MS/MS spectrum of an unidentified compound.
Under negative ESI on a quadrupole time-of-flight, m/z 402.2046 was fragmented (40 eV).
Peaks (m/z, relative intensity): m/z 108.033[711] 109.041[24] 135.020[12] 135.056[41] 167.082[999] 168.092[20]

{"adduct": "[M+HCOO]-", "formula": "C20H27N3O3", "smiles": "COCCn1cc(NC(=O)NC(CC(C)C)c2ccccc2)ccc1=O"}
